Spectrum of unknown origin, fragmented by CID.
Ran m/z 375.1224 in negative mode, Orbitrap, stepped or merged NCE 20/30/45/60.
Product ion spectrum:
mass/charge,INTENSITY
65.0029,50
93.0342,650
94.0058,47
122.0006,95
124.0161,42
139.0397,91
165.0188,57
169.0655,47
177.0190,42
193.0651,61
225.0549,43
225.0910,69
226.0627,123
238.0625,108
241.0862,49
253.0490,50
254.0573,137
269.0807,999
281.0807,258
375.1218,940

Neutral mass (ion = [M-H]-): 375.1224 + 1.0073 = 376.1297 Da.
Only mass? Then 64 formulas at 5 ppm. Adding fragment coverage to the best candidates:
C16H17FN6O4 +0.4 ppm, 100%
C17H21N4O4P -1.0 ppm, 100%
C18H21ClN4O3 -1.4 ppm, 100%
C23H20O5 -3.7 ppm, 100%
Candidate C23H20O5 preferred (-3.7 ppm, RDBE 14); candidates such as C16H17FN6O4 achieve the same coverage only with more heteroatom kinds.
Formulas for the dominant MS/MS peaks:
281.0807 C17H13O4-, loss of C6H6O
269.0807 C16H13O4-, loss of C7H6O
254.0573 C15H10O4-, loss of C8H9O
226.0627 C14H10O3-, loss of C9H9O2
93.0342 C6H5O-, loss of C17H14O4
We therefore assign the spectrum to COc1cc(O)c(Cc2ccccc2O)c(O)c1C(=O)C=Cc1ccccc1, a compound of formula C23H20O5.
